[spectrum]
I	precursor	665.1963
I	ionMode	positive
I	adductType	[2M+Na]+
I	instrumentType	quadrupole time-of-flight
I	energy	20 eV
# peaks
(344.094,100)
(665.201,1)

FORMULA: C14H13F2N5O2
PRECURSOR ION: C28H26F4N10NaO4+
